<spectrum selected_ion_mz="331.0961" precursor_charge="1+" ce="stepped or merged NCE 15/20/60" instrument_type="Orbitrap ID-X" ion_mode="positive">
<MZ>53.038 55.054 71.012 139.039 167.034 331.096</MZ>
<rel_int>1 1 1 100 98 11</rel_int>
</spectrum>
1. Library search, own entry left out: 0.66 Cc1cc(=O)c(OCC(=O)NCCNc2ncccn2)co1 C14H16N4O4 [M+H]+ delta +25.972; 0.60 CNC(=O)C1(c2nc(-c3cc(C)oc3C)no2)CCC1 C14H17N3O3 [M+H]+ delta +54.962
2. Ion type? [M+H]+
3. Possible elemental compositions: C13H18N2O6S (+0.8 ppm), C10H19FN2O7S (-2.7 ppm), C16H23ClOS2 (+2.8 ppm), C8H13F3N6O5 (-3.4 ppm); 44 CHNOPSFCl formulas within 5 ppm
4. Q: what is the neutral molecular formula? C13H18N2O6S
5. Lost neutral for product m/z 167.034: C5H12N2O2S
6. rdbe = 6
7. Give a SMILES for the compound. Cc1cc(=O)c(OCC(=O)N2CCN(S(C)(=O)=O)CC2)co1
